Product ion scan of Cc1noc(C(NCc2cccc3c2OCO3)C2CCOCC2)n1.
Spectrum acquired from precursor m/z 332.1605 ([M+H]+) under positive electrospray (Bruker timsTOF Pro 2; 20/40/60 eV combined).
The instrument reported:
mz,intensity,formula
77.039,89,C6H5+
79.054,42,C6H7+
105.034,50,C7H5O+
135.044,999,C8H7O2+
248.129,466,C14H18NO3+
